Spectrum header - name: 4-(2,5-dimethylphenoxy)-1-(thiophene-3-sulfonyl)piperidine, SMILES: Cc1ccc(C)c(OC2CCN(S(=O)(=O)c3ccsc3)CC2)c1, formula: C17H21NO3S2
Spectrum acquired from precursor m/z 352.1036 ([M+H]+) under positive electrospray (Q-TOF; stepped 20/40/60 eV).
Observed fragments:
m/z 352.105 intensidad 100 "C17H22NO3S2+"; m/z 146.958 intensidad 73 "C4H3O2S2+"; m/z 230.031 intensidad 53 "C9H12NO2S2+"; m/z 175.984 intensidad 49 "C5H6NO2S2+"; m/z 84.082 intensidad 29 "C5H10N+"; m/z 82.996 intensidad 12 "C4H3S+"; m/z 98.991 intensidad 6; m/z 82.066 intensidad 5 "C5H8N+"; m/z 123.082 intensidad 4 "C8H11O+"
Ion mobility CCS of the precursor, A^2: 181.3
